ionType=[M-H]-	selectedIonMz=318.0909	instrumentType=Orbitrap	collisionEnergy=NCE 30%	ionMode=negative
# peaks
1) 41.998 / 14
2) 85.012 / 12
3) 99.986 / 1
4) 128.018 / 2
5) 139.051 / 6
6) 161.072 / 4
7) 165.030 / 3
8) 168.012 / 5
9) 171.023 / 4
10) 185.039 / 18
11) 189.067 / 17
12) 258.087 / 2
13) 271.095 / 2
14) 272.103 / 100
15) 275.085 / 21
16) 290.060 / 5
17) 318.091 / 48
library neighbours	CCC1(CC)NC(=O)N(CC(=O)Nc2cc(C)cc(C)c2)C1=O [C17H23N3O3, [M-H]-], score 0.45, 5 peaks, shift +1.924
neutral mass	319.0991
formula	C15H17N3O3S
diagnostic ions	41.998 = cyanate
smiles	O=C(CN1C(=O)NC2(CCSC2)C1=O)NCc1ccccc1
